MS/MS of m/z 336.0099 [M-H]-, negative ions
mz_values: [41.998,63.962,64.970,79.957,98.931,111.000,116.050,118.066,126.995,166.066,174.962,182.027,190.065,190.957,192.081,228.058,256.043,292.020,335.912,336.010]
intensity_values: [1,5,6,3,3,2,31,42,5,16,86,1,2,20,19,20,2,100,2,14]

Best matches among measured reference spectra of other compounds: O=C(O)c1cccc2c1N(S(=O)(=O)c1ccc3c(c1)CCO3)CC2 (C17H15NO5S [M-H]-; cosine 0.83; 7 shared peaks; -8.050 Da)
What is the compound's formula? C15H12ClNO4S
Annotate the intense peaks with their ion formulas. 292.020 C14H11ClNO2S-; 174.962 C6H4ClO2S-; 118.066 C8H8N-; 116.050 C8H6N-; 64.970 HO2S-; 63.962 O2S-
Inferred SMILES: O=C(O)c1cccc2c1N(S(=O)(=O)c1ccccc1Cl)CC2
MS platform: Orbitrap ID-X
Energy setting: merged NCE 15/20/60
